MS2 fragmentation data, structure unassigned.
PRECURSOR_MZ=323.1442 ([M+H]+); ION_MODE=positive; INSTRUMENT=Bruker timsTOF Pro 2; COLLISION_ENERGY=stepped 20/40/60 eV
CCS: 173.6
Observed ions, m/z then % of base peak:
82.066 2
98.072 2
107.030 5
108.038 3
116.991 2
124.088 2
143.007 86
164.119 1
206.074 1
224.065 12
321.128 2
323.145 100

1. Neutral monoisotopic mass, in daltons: 322.1361
2. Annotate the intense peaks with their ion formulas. 224.065 C12H12ClFN+, 143.007 C7H5ClF+, 107.030 C7H4F+
3. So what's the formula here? C16H20ClFN4
4. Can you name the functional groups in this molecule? tertiary amine; benzene ring; piperidine; aryl fluoride; aryl chloride
5. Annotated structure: c1nnc(C2CCN(Cc3ccc(Cl)cc3F)CC2)n1CC
6. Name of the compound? 1-[(4-chloro-2-fluorophenyl)methyl]-4-(4-ethyl-4H-1,2,4-triazol-3-yl)piperidine
